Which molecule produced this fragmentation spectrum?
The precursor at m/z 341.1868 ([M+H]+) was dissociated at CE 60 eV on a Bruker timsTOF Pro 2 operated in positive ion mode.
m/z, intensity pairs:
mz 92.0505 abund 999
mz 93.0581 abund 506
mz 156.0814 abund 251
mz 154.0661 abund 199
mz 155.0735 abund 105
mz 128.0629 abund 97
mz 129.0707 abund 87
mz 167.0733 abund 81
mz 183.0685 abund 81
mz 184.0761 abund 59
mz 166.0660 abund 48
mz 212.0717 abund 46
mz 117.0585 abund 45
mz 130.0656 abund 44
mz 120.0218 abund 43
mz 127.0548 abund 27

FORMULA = C20H24N2O3
SMILES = CC1CC(CO)CCN1C(=O)c1cccc(OCc2cccnc2)c1
